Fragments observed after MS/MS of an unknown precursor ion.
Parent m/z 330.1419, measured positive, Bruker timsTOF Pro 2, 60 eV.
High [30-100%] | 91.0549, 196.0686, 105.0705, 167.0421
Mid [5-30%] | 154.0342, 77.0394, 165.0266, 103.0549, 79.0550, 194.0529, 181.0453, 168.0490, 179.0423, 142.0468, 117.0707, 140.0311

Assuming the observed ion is [M+H]+, M is 330.1419 - 1.0073 = 329.1346 Da.
For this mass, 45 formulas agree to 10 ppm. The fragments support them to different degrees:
C15H18F3N3O2 -1.5 ppm, 85%
C18H17F2N3O +2.0 ppm, 89%
C12H19N5O6 +3.3 ppm, 79%
C11H14F3N9 +6.7 ppm, 89%
C13H20FN5O2S +7.4 ppm, 75%
Fragment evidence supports C18H17F2N3O and C11H14F3N9 equally; accepted formula C18H17F2N3O at +2.0 ppm with RDBE 11.
Can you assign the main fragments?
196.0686 C9H8F2N3+, loss of C9H10O
194.0529 C9H6F2N3+, loss of C9H12O
179.0423 C9H5F2N2+, loss of C9H13NO
167.0421 C8H5F2N2+, loss of C10H13NO
165.0266 C8H3F2N2+, loss of C10H15NO
Compound: 3-[(6,7-difluoroquinazolin-4-yl)(methyl)amino]-3-phenylpropan-1-ol. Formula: C18H17F2N3O. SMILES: CN(c1ncnc2cc(F)c(F)cc12)C(CCO)c1ccccc1.
